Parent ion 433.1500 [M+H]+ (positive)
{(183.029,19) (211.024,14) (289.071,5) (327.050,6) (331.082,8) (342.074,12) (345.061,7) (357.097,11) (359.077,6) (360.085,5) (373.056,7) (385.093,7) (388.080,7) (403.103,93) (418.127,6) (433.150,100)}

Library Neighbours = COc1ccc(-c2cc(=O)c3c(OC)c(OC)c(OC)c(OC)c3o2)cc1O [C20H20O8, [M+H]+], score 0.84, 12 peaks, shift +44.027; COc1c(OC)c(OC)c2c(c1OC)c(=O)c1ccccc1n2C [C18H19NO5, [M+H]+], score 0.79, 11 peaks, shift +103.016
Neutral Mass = 432.1420
Formula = C22H24O9
Precursor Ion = C22H25O9+
Class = O-methylated flavonoids
Np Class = Shikimates and Phenylpropanoids; Flavonoids
Name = Hibiscetin heptamethyl ether
Smiles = COc1cc(-c2oc3c(OC)c(OC)cc(OC)c3c(=O)c2OC)cc(OC)c1OC
Instrument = Orbitrap ID-X
Collision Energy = NCE 20/45/60 merged
